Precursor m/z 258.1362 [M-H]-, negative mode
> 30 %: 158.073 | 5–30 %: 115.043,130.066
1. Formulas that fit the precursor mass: C13H17N5O (+0.6 ppm), C13H25NS2 (+2.4 ppm), C11H22N3O2P (-5.7 ppm), C7H19F2N5O3 (-8.2 ppm); 8 CHNOPSFCl formulas within 10 ppm
2. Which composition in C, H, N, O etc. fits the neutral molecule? C13H17N5O
3. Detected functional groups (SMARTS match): urea, benzene ring
4. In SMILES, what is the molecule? CN(C)C(=O)NCCc1nc(-c2ccccc2)n[nH]1
5. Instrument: Bruker timsTOF Pro 2
6. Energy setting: 40 eV
7. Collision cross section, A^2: 165.3
